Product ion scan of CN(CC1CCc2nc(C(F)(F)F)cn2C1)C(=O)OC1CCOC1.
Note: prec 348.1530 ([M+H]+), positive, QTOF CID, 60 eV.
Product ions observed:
big peaks at m/z 143.043 149.033 168.050 183.074 203.080.
mid-size peaks at m/z 84.081 150.041 151.068 163.048 163.068 169.058 171.073 181.058 187.049 188.055 189.063 191.079 194.109 201.065 234.122.
CCS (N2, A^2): 171.1
